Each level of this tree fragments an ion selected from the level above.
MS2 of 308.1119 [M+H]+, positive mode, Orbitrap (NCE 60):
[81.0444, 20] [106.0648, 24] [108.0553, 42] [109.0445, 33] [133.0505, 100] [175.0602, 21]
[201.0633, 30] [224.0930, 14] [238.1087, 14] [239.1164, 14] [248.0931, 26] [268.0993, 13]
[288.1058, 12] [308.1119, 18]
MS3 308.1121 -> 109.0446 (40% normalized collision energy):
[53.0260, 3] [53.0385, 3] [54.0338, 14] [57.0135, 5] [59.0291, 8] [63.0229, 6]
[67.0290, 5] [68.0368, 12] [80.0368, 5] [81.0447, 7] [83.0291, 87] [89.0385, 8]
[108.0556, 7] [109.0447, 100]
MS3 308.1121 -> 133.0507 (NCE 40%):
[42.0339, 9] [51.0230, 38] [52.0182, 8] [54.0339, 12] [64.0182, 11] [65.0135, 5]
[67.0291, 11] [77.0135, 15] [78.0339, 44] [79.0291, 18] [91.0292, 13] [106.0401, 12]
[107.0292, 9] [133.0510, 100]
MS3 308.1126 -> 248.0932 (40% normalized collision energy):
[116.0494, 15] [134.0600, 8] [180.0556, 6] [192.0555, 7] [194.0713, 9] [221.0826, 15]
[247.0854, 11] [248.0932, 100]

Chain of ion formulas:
C14H13F3N5+ -(C8H8F3N)-> C6H5N4+
C14H13F3N5+ -(F3H3)-> C14H10N5+
formula: C14H12F3N5
smiles: Cn1ncc2c(Nc3cccc(CC(F)(F)F)c3)ncnc21
